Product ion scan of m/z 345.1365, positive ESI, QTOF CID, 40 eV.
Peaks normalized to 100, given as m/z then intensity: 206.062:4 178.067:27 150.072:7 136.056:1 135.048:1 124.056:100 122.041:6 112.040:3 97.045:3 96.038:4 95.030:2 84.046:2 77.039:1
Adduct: [M+H]+
Formula: C17H17FN4O3
Groups: amide; lactam; benzene ring; aryl fluoride
Smiles: C(=O)(NCc1nc(C2CC2)no1)C1CC(=O)N(c2ccc(F)cc2)C1
